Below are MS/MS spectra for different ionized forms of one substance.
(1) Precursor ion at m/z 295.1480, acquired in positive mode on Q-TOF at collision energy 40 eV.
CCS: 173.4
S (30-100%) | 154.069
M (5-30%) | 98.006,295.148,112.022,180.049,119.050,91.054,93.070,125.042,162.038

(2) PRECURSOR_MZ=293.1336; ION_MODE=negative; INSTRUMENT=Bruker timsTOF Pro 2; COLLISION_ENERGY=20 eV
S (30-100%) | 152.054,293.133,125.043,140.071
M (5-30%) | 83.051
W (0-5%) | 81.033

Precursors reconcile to 294.1407 from 295.1480 as [M+H]+, 294.1409 from 293.1336 as [M-H]-.
Molecular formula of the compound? C15H22N2O2S. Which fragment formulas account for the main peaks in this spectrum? from the [M+H]+ precursor, 180.049 C9H10NOS+; 162.038 C9H8NS+; 154.069 C8H12NS+; 112.022 C5H6NS+; 98.006 C4H4NS+. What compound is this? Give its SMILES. s1cnc(C2CCCC2)c1C(=O)NCC(CO)C1CC1.
